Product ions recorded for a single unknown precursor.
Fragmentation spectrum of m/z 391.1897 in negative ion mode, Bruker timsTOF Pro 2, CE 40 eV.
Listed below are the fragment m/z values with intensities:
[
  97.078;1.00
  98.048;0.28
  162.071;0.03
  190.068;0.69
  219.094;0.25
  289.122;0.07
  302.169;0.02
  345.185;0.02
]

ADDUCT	[M+HCOO]-
NEUTRAL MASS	346.1917
PRECURSOR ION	C18H24FN6O3-
FRAGMENTS	289.122 C13H14FN6O-, 219.094 C12H12FN2O-, 190.068 C11H9FNO-, 98.048 C2H4N5-, 97.078 C5H9N2-
FORMULA	C17H23FN6O
RDBE	9
GROUPS	urea; benzene ring; aryl fluoride
NAME	1-[(1-butyl-1H-1,2,3,4-tetrazol-5-yl)methyl]-3-{[1-(3-fluorophenyl)cyclopropyl]methyl}urea
SMILES	CCCCn1nnnc1CNC(=O)NCC1(c2cccc(F)c2)CC1
